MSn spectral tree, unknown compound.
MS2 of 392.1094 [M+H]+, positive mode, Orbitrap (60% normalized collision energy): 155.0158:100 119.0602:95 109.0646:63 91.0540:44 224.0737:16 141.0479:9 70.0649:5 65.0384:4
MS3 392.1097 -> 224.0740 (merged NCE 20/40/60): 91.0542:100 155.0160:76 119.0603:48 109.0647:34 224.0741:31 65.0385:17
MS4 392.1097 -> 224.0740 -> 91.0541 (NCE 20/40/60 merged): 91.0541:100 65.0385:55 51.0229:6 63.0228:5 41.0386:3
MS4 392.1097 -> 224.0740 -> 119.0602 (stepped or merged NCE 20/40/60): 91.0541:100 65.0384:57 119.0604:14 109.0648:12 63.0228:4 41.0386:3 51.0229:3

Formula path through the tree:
C18H22N3O3S2+ -(C7H8N2OS)-> C11H14NO2S+ -(C4H7NO2S)-> C7H7+
formula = C18H21N3O3S2
smiles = Cc1ccc(S(=O)(=O)N2CCCC2C(=O)Nc2nc3c(s2)CCC3)cc1
